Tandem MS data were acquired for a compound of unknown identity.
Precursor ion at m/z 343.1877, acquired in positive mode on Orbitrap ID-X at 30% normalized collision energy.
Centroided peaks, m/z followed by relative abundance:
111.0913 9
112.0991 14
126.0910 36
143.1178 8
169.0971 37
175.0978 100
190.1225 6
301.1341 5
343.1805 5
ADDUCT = [M+H]+
FRAGMENTS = 175.0978 C9H11N4+, 169.0971 C8H13N2O2+, 126.0910 C7H12NO+
FORMULA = C17H22N6O2
SMILES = Cc1nc(-c2cccc(NC(=O)NC(C)CN3CCCC3=O)c2)n[nH]1
